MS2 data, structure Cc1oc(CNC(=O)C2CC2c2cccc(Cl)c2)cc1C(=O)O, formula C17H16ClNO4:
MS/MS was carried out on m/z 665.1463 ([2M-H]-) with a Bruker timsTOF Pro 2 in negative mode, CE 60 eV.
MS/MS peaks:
m/z                RelativeIntensity  assignment
110.060            100                C6H8NO-
122.060            13                 C7H8NO-
150.054            12                 C8H8NO2-
194.037            9                  C10H9ClNO-
